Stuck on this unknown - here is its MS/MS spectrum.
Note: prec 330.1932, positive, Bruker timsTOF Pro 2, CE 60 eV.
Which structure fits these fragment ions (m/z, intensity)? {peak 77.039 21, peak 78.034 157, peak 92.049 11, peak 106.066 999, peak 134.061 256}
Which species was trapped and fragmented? [M+H]+
Which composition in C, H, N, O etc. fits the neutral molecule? C17H23N5O2
Predicted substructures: amide, pyridine, piperidine
Give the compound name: 4-ethyl-3-{1-[3-(pyridin-2-yl)propanoyl]piperidin-4-yl}-4,5-dihydro-1H-1,2,4-triazol-5-one
Output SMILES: CCn1c(C2CCN(C(=O)CCc3ccccn3)CC2)n[nH]c1=O
